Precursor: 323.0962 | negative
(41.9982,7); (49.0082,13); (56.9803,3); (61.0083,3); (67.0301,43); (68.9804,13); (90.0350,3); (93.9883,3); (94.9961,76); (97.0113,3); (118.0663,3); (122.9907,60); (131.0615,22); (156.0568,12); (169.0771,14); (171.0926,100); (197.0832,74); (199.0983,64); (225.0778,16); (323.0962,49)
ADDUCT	[M-H]-
NEUTRAL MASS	324.1045
FORMULA	C17H16N4OS
PRECURSOR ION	C17H15N4OS-
SMILES	CC(=NNC(=O)Cc1cccs1)c1ccc(-n2ccnc2)cc1
NAME	N'-{1-[4-(1H-imidazol-1-yl)phenyl]ethylidene}-2-(2-thienyl)acetohydrazide
INSTRUMENT	Orbitrap ID-X, MSn scans merged into one pseudo-MS2
COLLISION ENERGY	NCE 20/30/40/60 merged
